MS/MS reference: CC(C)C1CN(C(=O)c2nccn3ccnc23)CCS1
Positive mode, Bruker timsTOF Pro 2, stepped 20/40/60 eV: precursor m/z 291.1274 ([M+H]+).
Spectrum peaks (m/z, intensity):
strong (>30%): 118.0405 120.0560 291.1285
medium (5-30%): 91.0297 145.0513 146.0353
weak (<5%): 93.0453 136.0510 144.0847 148.0510 189.0775 205.0547
